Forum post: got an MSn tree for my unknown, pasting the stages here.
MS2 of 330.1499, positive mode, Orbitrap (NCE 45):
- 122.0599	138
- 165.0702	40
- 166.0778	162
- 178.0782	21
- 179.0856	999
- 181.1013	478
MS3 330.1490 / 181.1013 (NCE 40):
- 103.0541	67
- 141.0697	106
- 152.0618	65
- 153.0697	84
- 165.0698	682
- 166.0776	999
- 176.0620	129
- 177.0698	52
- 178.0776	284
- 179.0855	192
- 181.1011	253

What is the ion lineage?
C22H20NO2+, minus C8H7NO2 gives C14H13+
adduct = [M+H]+
formula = C22H19NO2
smiles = COc1ccc(NC(=O)C2(C)c3ccccc3-c3ccccc32)cc1
